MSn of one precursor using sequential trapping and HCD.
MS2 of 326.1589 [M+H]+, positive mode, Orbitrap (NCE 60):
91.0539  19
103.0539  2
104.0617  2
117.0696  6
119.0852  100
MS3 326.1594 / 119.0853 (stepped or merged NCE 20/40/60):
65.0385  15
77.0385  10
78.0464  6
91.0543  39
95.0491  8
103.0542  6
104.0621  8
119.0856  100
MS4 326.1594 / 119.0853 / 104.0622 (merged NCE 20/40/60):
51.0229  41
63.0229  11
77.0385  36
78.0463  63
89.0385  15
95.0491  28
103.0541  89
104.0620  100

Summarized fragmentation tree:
C15H19F3N5+, minus C6H8F3N5 gives C9H11+, minus CH3 gives C8H8+
Formula: C15H18F3N5
Smiles: Cc1cccc(C)c1Cn1nnc(C2(C(F)(F)F)CCCN2)n1
